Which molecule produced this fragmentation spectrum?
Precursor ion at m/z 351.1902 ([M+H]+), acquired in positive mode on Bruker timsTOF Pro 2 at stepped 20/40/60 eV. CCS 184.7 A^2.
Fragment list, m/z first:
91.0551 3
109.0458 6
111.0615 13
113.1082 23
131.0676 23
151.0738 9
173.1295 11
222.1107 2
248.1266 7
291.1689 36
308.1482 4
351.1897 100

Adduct [M+H]+ -> M = 351.1902 - 1.0073 = 350.1829 Da
Formula: C16H25F3N2O3, +3.4 ppm, RDBE 4 (one of 44 candidates at 10 ppm).
What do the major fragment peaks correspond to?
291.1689 C14H22F3N2O+, loss of acetic acid (C2H4O2)
173.1295 C8H17N2O2+, loss of C8H9F3O
151.0738 C7H10F3+, loss of C9H16N2O3
131.0676 C7H9F2+, loss of C9H17FN2O3
113.1082 C6H13N2+, loss of C10H13F3O3
Compound: C1C(C(=O)N2CCN(C(C)CC(=O)O)CC2)CCCC1C(F)(F)F; Formula: C16H25F3N2O3
